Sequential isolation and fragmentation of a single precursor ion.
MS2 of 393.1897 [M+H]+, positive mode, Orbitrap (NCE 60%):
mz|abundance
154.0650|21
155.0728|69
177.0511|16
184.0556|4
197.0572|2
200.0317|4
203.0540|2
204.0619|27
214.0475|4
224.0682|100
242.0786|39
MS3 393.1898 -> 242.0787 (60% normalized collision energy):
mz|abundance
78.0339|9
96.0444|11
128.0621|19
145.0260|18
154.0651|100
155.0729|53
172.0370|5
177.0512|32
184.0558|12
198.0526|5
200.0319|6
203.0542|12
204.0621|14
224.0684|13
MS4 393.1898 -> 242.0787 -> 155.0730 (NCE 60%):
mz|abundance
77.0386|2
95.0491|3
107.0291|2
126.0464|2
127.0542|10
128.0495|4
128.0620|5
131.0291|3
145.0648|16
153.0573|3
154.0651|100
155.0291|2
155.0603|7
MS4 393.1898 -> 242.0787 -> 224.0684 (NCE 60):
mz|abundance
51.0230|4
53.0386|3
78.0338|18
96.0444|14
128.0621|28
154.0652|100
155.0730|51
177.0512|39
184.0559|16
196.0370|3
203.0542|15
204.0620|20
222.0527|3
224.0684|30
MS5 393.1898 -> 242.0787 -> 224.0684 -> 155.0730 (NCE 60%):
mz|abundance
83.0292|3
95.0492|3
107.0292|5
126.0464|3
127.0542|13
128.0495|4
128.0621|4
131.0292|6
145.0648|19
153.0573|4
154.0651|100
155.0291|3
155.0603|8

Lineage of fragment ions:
C20H24F3N4O+ -(C8H13N3)-> C12H11F3NO+ -(CH2F3O)-> C11H9N+
C20H24F3N4O+ -(C8H13N3)-> C12H11F3NO+ -(H2O)-> C12H9F3N+ -(CF3)-> C11H9N+
Formula: C20H23F3N4O
Smiles: O=C(c1ccc(C(F)(F)F)cc1N1CCCC1)N1CCC(c2cn[nH]c2)CC1
